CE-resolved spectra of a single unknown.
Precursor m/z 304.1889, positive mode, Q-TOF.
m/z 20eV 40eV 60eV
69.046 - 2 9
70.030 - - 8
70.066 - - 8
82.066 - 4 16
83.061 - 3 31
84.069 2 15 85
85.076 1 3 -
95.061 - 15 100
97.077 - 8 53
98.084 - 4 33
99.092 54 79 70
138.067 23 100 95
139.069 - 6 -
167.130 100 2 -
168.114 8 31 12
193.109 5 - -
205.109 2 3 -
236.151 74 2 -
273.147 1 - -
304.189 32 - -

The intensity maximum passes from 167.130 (C8H15N4+) at low energy to 95.061 (C5H7N2+) at high energy.
Adduct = [M+H]+
Fragments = 236.151 C11H18N5O+, 168.114 C8H14N3O+, 167.130 C8H15N4+, 138.067 C6H8N3O+, 99.092 C5H11N2+, 98.084 C5H10N2+, 97.077 C5H9N2+, 95.061 C5H7N2+
Formula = C14H21N7O
Smiles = CN1CCN(C(=O)NCCn2cccn2)CC1c1ncc[nH]1
